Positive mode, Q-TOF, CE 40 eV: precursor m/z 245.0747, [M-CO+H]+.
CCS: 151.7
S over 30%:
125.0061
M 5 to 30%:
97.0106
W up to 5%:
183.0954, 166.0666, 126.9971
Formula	C14H12N2O2S
Smiles	Cc1ccc(C(=O)N2CC(=O)Nc3ccccc32)s1
